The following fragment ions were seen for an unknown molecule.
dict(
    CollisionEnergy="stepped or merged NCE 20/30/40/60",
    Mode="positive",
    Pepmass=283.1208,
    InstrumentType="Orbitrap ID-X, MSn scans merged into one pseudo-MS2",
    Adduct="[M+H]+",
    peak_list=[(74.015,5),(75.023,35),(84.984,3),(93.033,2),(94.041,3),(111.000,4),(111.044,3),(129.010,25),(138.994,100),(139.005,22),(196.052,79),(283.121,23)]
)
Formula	C14H19ClN2O2
Smiles	O=C(NCCCN1CCOCC1)c1ccc(Cl)cc1
Name	Eprobemide
